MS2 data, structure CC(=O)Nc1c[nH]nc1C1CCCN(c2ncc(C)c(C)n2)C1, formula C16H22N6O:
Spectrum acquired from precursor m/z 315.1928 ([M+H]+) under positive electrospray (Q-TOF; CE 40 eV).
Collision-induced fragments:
mz_values = { 96.057, 123.093, 124.088, 133.077, 136.088, 138.067, 148.089, 150.103, 162.104, 174.104, 176.119, 190.135, 192.114, 273.183, 297.183, 315.194 };
intensity_values = { 75, 127, 222, 247, 913, 78, 86, 401, 186, 239, 999, 231, 115, 317, 79, 307 };
ann = ["C4H6N3+", "C7H11N2+", "C6H10N3+", "C8H9N2+", "C7H10N3+", "C6H8N3O+", "C8H10N3+", "C8H12N3+", "C9H12N3+", "C10H12N3+", "C10H14N3+", "C11H16N3+", "C10H14N3O+", "C14H21N6+", "C16H21N6+", "C16H23N6O+"]
Ion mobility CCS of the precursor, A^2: 170.3
